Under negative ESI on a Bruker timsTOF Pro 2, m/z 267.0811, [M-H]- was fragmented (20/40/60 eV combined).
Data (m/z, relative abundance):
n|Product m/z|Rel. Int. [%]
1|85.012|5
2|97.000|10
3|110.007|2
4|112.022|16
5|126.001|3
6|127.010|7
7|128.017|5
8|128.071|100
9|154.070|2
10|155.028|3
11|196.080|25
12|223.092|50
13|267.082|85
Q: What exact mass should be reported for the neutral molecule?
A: 268.0882
Q: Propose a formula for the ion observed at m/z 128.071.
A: C6H10NO2-
Q: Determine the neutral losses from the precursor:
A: CO2 (carbon dioxide) to 223.092
Q: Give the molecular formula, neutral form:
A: C12H16N2O3S
Q: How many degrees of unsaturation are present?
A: 6
Q: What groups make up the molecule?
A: carboxylic acid; amide; piperidine; thiazole
Q: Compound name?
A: 1-[3-(1,3-thiazol-4-yl)propanoyl]piperidine-3-carboxylic acid
Q: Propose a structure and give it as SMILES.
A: C(CC(=O)N1CCCC(C(=O)O)C1)c1cscn1
